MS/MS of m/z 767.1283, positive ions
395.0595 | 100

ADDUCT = [2M+Na]+
NEUTRAL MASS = 372.0692
FORMULA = C17H13FN4O3S
RDBE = 13
INSTRUMENT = Bruker timsTOF Pro 2
COLLISION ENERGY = 40 eV
CCS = 243.0
